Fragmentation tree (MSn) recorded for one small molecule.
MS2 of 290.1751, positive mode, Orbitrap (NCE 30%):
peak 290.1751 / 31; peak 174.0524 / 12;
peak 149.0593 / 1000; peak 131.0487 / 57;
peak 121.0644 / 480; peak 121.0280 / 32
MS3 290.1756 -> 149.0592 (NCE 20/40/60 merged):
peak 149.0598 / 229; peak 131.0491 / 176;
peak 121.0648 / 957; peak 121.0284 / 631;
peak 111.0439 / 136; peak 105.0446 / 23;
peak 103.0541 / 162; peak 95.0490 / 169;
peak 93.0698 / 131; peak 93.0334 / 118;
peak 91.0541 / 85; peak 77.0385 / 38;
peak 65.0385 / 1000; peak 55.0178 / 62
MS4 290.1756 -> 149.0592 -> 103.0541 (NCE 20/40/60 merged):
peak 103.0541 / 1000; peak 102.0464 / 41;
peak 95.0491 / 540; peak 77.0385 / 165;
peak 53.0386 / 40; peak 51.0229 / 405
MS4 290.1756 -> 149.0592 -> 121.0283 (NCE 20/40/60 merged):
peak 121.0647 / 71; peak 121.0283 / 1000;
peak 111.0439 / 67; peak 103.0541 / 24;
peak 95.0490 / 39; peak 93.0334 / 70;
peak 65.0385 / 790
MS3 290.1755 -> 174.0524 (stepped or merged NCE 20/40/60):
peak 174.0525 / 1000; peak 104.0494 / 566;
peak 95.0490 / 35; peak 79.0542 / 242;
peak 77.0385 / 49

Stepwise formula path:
C17H24NO3+ -(C8H15NO)-> C9H9O2+ -(CH2O2)-> C8H7+
C17H24NO3+ -(C8H15NO)-> C9H9O2+ -(C2H4)-> C7H5O2+
Adduct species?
[M+H]+
Give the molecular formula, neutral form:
C17H23NO3
Report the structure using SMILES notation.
CCOc1ccccc1C(=O)N1CCOC2CCCCC21
